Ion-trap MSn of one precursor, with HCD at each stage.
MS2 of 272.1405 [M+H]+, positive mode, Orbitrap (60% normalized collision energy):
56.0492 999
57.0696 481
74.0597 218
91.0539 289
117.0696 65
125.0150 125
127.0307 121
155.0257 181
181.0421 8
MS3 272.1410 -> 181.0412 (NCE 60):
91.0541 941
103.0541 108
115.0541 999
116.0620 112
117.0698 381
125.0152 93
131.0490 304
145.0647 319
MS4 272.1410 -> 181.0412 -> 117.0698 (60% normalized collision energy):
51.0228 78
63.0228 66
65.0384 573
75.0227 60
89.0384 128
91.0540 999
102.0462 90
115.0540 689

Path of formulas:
C14H23ClNO2+ -(C4H13NO)-> C10H10ClO+ -(CHClO)-> C9H9+
Formula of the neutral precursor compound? C14H22ClNO2. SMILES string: Cc1ccc(Cl)c(OCC(O)CNC(C)(C)C)c1. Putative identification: Bupranolol.
